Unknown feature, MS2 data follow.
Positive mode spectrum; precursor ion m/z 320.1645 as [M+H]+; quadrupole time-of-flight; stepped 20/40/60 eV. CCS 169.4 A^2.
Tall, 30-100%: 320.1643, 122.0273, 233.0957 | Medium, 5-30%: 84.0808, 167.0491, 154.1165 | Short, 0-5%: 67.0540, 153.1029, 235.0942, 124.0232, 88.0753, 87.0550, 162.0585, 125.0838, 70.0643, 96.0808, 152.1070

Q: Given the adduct [M+H]+, what is the neutral mass? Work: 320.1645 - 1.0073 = 319.1572 Da.
30 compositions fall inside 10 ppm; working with C13H25N3O4S (+2.0 ppm; RDBE 3).
Can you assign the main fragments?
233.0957 C9H17N2O3S+, loss of C4H9NO
153.1029 C8H13N2O+, loss of C5H13NO3S
122.0273 C3H8NO2S+, loss of C10H18N2O2
84.0808 C5H10N+, loss of C8H16N2O4S
67.0540 C5H7+, loss of C8H19N3O4S
Candidate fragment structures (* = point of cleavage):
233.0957 *C1CCCC1NC(=O)CN(C)S(C)(=O)=O
153.1029 *C1CCCC1NC(=O)CN(*)C
122.0273 *CN(C)S(C)(=O)=O
84.0808 *NC1CCCC1*
Formula C13H25N3O4S - structure CN(CC(=O)NC1CCCC1N1CCC(O)C1)S(C)(=O)=O.
